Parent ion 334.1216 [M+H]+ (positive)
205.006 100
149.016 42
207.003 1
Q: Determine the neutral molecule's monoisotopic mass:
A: 333.1132
Q: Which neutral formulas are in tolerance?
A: C10H18F3N3O6 (-1.3 ppm), C18H20ClNO3 (+3.5 ppm), C15H24ClNO3S (-6.7 ppm); 66 CHNOPSFCl formulas within 10 ppm
Q: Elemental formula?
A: C18H20ClNO3
Q: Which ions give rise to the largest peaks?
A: 205.006 C11H6ClO2+; 149.016 C9H6Cl+
Q: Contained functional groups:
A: amide; alcohol; benzene ring; piperidine; furan; aryl chloride
Q: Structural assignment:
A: OCCC1CCCN(C(=O)c2ccc(-c3ccccc3Cl)o2)C1
Q: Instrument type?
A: Bruker timsTOF Pro 2
Q: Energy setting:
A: 40 eV
Q: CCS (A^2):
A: 177.7
